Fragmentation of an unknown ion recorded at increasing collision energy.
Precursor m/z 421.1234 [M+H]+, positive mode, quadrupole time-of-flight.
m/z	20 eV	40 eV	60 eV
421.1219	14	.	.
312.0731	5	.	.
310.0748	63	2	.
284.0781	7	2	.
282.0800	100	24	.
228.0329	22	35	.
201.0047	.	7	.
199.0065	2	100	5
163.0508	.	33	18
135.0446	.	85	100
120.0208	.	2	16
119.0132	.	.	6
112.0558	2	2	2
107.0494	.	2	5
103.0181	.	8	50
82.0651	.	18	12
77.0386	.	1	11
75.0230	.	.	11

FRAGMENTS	310.0748 C14H16NO5S+, 228.0329 C9H10NO4S+, 199.0065 C8H7O4S+, 135.0446 C8H7O2+, 120.0208 C7H4O2+, 103.0181 C7H3O+, 82.0651 C5H8N+, 77.0386 C6H5+
FORMULA	C20H21FN2O5S
SMILES	COC(=O)c1ccc(S(=O)(=O)N2CCC(C(=O)Nc3ccc(F)cc3)CC2)cc1
